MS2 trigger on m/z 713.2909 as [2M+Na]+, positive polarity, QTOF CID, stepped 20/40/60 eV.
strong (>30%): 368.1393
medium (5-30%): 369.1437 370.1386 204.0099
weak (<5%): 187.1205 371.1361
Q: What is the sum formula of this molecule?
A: C18H23N3O2S
Q: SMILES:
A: CN(C)CC(NC(=O)CCNC(=O)c1ccsc1)c1ccccc1
Q: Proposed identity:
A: N-[2-(dimethylamino)-1-phenylethyl]-3-[(thiophen-3-yl)formamido]propanamide
